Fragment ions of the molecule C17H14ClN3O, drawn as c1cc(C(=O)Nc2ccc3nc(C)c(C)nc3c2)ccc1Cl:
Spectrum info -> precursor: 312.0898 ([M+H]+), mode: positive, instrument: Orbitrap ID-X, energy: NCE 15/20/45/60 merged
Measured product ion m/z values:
(129.0099,5);(134.0598,4);(138.9943,56);(139.0056,10);(174.1027,2);(175.0866,31);(312.0899,100)
